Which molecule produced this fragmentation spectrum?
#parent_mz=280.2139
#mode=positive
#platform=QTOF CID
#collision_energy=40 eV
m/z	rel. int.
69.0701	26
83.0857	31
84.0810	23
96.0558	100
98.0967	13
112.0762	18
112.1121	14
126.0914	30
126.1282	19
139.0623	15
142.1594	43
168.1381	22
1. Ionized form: [M+H]+
2. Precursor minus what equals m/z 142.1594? C5H6N4O
3. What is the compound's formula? C14H25N5O
4. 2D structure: CC(C)C1CCCN(C(=O)NCc2ncn(C)n2)CC1
